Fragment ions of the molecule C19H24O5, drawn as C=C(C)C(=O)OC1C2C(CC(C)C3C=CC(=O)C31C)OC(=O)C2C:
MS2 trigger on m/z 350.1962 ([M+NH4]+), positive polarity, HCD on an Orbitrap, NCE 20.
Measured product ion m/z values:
strong (>30%): 247.1333 [C15H19O3+]
medium (5-30%): 173.0967 [C12H13O+] 201.1280 [C14H17O+] 219.1386 [C14H19O2+] 229.1230 [C15H17O2+]
weak (<5%): 145.1017 [C11H13+] 173.1332 [C13H17+]
